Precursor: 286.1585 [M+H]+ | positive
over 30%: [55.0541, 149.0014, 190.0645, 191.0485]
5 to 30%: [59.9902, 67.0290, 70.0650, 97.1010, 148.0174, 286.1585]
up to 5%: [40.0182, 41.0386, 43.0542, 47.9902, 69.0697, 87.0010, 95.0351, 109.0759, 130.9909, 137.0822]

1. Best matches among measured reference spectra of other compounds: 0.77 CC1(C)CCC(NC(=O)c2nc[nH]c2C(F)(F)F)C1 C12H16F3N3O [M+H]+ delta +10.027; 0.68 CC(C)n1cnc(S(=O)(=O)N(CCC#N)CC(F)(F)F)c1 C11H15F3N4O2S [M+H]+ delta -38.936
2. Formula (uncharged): C13H23N3O2S
3. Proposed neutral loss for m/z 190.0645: C7H12
4. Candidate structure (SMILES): CC(C)n1cnc(S(=O)(=O)NC2CCCC2(C)C)c1
5. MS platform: Orbitrap ID-X, MSn scans merged into one pseudo-MS2
6. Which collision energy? merged NCE 20/30/40/60
